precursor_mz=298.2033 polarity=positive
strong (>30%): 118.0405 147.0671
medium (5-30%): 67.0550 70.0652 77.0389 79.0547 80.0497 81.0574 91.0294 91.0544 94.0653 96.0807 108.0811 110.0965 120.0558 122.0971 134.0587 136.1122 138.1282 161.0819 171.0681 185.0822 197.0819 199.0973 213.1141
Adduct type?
[M+H]+
Which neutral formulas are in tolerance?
C17H23N5 (+2.3 ppm), C13H28FNO5 (+2.9 ppm), C12H29FN3O2P (-7.1 ppm), C14H29F2NOS (+7.5 ppm); 12 CHNOPSFCl formulas within 10 ppm
Which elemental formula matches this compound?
C17H23N5
Assign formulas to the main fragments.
147.0671 C7H7N4+; 118.0405 C6H4N3+; 91.0294 C5H3N2+
functional_groups:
tertiary amine, nitrile, pyridine, piperidine
Structure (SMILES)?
C1(N2CCCC3CN(c4ccc(C#N)c(N)n4)CCC32)CC1
Instrument:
Bruker timsTOF Pro 2
Which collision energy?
60 eV
Collision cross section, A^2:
168.1
